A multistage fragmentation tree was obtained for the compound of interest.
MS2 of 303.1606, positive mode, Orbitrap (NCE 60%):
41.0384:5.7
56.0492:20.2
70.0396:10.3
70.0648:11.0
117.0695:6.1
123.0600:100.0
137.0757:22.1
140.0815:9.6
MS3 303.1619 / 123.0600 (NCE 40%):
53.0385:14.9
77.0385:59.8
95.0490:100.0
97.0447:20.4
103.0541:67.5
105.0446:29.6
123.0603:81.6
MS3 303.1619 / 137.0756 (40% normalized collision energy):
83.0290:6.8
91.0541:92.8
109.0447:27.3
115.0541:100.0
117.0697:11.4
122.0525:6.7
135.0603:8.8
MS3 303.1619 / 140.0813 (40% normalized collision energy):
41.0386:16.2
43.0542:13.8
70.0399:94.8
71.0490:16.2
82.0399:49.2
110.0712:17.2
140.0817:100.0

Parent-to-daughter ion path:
C16H20FN4O+, minus C8H12N4O gives C8H8F+
C16H20FN4O+, minus C7H10N4O gives C9H10F+
- Adduct: [M+H]+
- Formula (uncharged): C16H19FN4O
- Which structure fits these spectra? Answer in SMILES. Cc1cc(CCC(=O)N2CC(Cn3ccnn3)C2)ccc1F
